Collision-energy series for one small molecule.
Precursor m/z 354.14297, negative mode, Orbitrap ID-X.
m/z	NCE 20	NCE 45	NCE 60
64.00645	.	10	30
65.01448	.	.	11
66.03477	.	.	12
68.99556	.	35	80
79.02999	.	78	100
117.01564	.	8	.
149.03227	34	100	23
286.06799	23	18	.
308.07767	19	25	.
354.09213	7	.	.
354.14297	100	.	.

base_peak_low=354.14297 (C17H19F3N3O2-); base_peak_high=79.02999 (C4H3N2-)
Q: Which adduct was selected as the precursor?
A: [M-H]-
Q: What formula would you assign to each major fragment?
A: 149.03227 C5H4F3N2-, 79.02999 C4H3N2-, 68.99556 CF3-, 66.03477 C4H4N-
Q: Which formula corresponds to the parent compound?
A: C17H20F3N3O2
Q: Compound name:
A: N-(5-tert-butyl-2-methoxyphenyl)-1-methyl-3-(trifluoromethyl)-1H-pyrazole-5-carboxamide
Q: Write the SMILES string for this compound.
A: COc1ccc(C(C)(C)C)cc1NC(=O)c1cc(C(F)(F)F)nn1C
